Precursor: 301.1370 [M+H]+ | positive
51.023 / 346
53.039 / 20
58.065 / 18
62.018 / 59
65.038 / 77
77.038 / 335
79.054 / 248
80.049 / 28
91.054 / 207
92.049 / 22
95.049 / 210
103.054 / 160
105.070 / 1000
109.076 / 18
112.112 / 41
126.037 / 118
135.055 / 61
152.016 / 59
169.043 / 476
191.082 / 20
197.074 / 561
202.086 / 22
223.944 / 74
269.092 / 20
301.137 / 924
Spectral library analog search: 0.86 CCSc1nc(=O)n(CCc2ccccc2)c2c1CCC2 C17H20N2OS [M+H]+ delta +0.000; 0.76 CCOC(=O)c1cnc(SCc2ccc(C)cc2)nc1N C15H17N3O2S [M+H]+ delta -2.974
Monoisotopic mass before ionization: 300.1296
Candidate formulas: C17H20N2OS (+0.3 ppm), C12H23F2O4P (-1.6 ppm), C16H22ClFO2 (+1.6 ppm); 15 CHNOPSFCl formulas within 5 ppm
Formula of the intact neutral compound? C17H20N2OS
Exercise: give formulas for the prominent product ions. 95.049 C6H7O+, 79.054 C6H7+, 77.038 C6H5+, 65.038 C5H5+, 51.023 C4H3+
Substructure-indicative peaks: 77.038 = phenyl
Molecular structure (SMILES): Cc1nc(-c2ccc(C(=O)NC3CCCCC3)cc2)cs1
Instrument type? Orbitrap ID-X, MSn scans merged into one pseudo-MS2
Collision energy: stepped or merged NCE 20/40/45/60
